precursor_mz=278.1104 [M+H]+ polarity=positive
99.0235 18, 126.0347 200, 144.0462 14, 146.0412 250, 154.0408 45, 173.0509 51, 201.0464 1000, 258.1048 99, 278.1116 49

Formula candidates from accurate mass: C6H15ClF3N7 (+0.6 ppm), C14H13F2N3O (+1.6 ppm), C17H12FN3 (+5.8 ppm); 22 CHNOPSFCl formulas within 10 ppm
Deduce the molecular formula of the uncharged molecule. C14H13F2N3O
Any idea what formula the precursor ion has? C14H14F2N3O+
Major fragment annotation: 258.1048 C14H13FN3O+; 201.0464 C11H6FN2O+; 173.0509 C10H6FN2+
Double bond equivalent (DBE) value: 9
Structure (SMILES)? CC(F)CNC(=O)c1ccc(-c2cncnc2)cc1F
Instrument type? Bruker timsTOF Pro 2
Collision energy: 20/40/60 eV combined
CCS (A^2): 162.6
